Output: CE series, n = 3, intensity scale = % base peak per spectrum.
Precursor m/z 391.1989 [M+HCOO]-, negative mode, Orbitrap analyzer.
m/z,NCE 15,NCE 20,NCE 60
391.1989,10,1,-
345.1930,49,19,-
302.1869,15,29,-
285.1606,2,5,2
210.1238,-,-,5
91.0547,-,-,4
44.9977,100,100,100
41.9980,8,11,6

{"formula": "C18H26N4O3", "smiles": "NC(=O)NC(Cc1ccccc1)C(=O)NCC1CN2CCCC2CO1"}
